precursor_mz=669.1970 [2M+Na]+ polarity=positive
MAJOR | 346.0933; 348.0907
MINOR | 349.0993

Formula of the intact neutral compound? C15H18ClN3O3. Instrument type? Bruker timsTOF Pro 2. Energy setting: 40 eV. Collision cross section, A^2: 230.9.
